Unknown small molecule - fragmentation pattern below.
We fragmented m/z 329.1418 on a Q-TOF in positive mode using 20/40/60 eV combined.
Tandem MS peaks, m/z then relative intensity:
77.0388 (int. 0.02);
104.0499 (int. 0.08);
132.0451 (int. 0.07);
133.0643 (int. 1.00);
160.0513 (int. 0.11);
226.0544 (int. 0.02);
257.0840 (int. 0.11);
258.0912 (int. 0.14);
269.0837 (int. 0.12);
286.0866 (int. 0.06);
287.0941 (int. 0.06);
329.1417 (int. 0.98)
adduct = [M+H]+
neutral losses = C3H6 (propene) to 287.0941
formula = C17H17FN4O2
groups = amide; benzene ring; aryl fluoride
smiles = CCCOc1cc(F)ccc1NC(=O)c1ccc2c(c1)nnn2C
